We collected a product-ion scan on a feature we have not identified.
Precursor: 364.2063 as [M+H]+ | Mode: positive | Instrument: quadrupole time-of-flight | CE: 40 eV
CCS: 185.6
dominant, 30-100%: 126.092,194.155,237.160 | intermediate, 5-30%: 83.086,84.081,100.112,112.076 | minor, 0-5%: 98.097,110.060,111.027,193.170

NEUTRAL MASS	363.1980
PRECURSOR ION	C19H30N3O2S+
FRAGMENTS	237.160 C13H21N2O2+, 194.155 C12H20NO+, 126.092 C7H12NO+
DIAGNOSTIC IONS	84.081 = tetrahydropyridinium (piperidine type)
FORMULA	C19H29N3O2S
RDBE	7
GROUPS	amide; urea; piperidine; thiophene
SMILES	CC1CCCN(C(=O)C2CCN(C(=O)NCCc3cccs3)CC2)C1
